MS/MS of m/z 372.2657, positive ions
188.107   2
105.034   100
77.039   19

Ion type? [M+H]+
Candidate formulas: C22H33N3O2 (+3.1 ppm), C17H33F4N3O (+6.6 ppm), C17H31F2N7 (-6.7 ppm); 22 CHNOPSFCl formulas within 10 ppm
Proposed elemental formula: C22H33N3O2
Parent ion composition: C22H34N3O2+
Give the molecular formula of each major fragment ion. 105.034 C7H5O+, 77.039 C6H5+
What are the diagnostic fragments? 105.034 = benzoyl; 77.039 = phenyl
Structure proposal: CN(C)CCC1CCN(C(=O)C2CCCCN2C(=O)c2ccccc2)CC1
MS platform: Bruker timsTOF Pro 2
Energy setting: 60 eV
Collision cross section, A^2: 186.2
